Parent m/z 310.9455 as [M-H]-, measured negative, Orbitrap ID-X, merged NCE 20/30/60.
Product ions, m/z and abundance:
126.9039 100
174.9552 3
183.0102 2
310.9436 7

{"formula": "C8H10ClIN2O", "smiles": "n1cc(Cl)c(I)cc1NC(C)CO"}
